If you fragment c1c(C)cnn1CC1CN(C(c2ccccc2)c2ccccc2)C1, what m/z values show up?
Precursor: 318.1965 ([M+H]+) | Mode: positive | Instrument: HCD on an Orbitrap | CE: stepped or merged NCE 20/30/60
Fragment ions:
- 152.062  0.17
- 165.070  0.18
- 166.077  0.07
- 167.085  1.00
- 318.196  0.59
